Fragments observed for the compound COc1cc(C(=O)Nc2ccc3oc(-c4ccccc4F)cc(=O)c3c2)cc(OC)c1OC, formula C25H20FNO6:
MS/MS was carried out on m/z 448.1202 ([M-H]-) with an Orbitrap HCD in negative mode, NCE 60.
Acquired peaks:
abundant:
120.0088 / 135.0322 / 137.0241 / 346.0523 / 374.0473 / 418.0738 [C23H13FNO6-]
less abundant:
49.0079 / 81.0342 / 109.0292 / 122.0006 / 155.0346 / 403.0503
